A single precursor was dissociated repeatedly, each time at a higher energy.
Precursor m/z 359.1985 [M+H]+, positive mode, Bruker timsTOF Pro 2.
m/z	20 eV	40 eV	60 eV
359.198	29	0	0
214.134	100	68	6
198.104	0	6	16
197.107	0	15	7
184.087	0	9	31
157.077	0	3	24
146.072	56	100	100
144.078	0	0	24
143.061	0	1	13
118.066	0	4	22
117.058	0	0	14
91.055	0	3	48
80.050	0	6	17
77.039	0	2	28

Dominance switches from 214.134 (C13H16N3+) to 146.072 (C8H8N3+) across the collision energy range.
1. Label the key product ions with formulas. 214.134 C13H16N3+, 198.104 C12H12N3+, 197.107 C13H13N2+, 184.087 C11H10N3+, 157.077 C10H9N2+, 146.072 C8H8N3+, 143.061 C9H7N2+, 91.055 C7H7+
2. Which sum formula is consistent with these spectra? C21H22N6
3. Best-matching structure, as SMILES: CCc1c(NCc2nncn2-c2ccccc2)cnn1-c1ccccc1C
4. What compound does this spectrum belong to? 5-ethyl-1-(2-methylphenyl)-N-[(4-phenyl-4H-1,2,4-triazol-3-yl)methyl]-1H-pyrazol-4-amine
